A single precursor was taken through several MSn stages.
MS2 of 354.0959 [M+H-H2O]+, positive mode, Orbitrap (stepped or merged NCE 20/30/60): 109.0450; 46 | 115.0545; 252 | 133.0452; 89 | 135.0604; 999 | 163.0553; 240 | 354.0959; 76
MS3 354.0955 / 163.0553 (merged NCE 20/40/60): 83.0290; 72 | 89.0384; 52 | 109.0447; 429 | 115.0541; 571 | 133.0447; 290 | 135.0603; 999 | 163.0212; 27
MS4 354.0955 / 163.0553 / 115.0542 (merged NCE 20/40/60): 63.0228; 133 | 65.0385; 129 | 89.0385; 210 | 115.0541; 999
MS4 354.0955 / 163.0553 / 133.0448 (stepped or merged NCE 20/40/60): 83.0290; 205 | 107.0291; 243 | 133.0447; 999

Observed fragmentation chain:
C20H17FNO2S+, minus C10H9NOS gives C10H8FO+, minus CHFO gives C9H7+
C20H17FNO2S+, minus C10H9NOS gives C10H8FO+, minus CH2O gives C9H6F+
FORMULA	C20H18FNO3S
SMILES	c1cc(C2(C(=O)NCC(O)c3ccc(-c4ccco4)s3)CC2)ccc1F
